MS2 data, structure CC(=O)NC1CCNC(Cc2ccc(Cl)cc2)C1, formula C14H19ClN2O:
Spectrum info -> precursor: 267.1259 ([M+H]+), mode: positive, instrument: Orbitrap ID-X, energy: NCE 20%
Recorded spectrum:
86.0597; 3 | 125.0150; 2 | 208.0886; 22 | 250.0991; 20 | 267.1258; 100
